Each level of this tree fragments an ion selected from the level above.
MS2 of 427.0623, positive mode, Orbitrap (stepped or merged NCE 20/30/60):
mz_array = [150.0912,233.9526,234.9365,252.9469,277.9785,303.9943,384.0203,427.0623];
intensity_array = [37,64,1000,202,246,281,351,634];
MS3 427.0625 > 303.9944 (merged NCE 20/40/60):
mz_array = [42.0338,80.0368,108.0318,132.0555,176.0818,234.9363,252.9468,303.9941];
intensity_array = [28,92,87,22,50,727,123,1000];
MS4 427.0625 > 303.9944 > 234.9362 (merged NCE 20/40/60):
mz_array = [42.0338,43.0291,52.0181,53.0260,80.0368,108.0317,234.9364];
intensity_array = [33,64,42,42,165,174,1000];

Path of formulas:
C16H20IN4O2+ -(C7H9NO)-> C9H11IN3O+ -(C4H7N)-> C5H4IN2O+
Q: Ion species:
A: [M+H]+
Q: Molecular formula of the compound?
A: C16H19IN4O2
Q: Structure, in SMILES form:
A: COc1ccccc1N1CCN(C(=O)c2c(I)cnn2C)CC1
